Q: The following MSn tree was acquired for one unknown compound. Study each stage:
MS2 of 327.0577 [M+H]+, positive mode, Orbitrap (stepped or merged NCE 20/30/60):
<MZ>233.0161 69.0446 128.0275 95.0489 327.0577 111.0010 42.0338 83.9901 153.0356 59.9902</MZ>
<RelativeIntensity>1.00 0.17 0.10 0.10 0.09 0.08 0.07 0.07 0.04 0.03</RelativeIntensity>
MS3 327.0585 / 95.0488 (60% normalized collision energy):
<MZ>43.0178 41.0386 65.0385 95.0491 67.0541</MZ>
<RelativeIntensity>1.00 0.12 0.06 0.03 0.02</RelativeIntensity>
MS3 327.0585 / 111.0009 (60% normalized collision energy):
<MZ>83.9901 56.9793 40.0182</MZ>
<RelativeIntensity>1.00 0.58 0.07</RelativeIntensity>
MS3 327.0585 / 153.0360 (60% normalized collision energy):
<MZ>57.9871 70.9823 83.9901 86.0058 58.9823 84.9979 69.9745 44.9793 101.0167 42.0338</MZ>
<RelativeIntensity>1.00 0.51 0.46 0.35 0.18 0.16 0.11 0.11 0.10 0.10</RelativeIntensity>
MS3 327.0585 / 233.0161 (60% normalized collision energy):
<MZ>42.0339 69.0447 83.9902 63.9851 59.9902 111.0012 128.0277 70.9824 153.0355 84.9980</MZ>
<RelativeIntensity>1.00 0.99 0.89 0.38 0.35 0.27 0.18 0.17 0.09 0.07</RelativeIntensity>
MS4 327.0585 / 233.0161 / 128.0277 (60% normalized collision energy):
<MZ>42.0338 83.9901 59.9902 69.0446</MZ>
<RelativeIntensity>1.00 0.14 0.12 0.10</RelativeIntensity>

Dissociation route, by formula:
C12H15N4O3S2+, minus C6H8N4O2S2 gives C6H7O+
C12H15N4O3S2+, minus C6H6O gives C6H9N4O2S2+
Molecular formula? C12H14N4O3S2
Which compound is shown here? 2,6-DIMETHYL-N-[(5-METHYLFURAN-2-YL)METHYL]IMIDAZO[2,1-B][1,3,4]THIADIAZOLE-5-SULFONAMIDE
SMILES: Cc1ccc(CNS(=O)(=O)c2c(C)nc3sc(C)nn23)o1
